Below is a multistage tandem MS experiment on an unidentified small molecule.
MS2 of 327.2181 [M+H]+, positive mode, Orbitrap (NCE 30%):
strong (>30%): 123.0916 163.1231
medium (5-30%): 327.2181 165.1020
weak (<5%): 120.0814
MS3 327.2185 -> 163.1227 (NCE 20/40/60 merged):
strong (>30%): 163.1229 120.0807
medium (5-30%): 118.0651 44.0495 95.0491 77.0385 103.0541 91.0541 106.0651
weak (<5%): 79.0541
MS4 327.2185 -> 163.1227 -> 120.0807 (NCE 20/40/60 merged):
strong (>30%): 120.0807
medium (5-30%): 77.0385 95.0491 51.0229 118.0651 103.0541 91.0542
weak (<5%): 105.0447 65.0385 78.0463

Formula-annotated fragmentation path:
C19H27N4O+ -(C9H12N2O)-> C10H15N2+ -(C2H5N)-> C8H10N+
Q: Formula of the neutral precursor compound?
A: C19H26N4O
Q: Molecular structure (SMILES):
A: CC(CC(=O)N1CCN(c2ccccc2)CC1)c1c(C)n[nH]c1C
